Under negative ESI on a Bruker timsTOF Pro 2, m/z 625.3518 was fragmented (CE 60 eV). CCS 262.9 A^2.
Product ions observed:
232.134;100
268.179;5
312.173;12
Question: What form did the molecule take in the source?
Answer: [2M-H]-
Question: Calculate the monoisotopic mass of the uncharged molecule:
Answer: 313.1790
Question: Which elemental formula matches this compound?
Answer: C18H23N3O2
Question: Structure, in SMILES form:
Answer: O=C(O)CC(c1ccccc1)C1CCN(Cc2cc[nH]n2)CC1
